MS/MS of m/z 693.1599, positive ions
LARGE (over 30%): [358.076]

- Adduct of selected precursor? [2M+Na]+
- Deduce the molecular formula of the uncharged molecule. C16H18ClN3OS
- Composition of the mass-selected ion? C32H36Cl2N6NaO2S2+
- Which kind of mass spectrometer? Bruker timsTOF Pro 2
- Collision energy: 20/40/60 eV combined
- Collision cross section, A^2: 239.7
